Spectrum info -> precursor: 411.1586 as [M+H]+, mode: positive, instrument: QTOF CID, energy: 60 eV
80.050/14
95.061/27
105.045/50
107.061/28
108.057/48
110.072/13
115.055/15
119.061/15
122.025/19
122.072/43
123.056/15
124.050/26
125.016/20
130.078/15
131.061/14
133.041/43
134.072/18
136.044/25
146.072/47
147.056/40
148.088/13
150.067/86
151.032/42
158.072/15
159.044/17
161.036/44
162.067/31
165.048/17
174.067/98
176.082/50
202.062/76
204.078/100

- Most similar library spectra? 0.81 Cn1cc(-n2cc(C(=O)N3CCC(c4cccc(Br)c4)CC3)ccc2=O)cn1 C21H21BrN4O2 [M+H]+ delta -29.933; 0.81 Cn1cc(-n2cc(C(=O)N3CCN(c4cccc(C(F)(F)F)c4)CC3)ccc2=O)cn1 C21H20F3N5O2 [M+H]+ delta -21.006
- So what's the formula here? C22H23ClN4O2
- Fragmentation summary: 176.082 C9H10N3O+, 174.067 C9H8N3O+, 105.045 C6H5N2+
- Which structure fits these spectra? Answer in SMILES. Cn1cc(-n2cc(C(=O)N3CCC(C)(c4cccc(Cl)c4)CC3)ccc2=O)cn1
